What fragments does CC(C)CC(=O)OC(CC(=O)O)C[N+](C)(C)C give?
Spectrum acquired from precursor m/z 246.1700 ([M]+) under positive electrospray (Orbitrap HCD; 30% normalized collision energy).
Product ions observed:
60.080:0.09 [C3H10N+]
85.028:1.00 [C4H5O2+]
85.064:0.04 [C5H9O+]
144.102:0.02 [C7H14NO2+]
187.096:0.07 [C9H15O4+]
246.170:0.06 [C12H24NO4+]
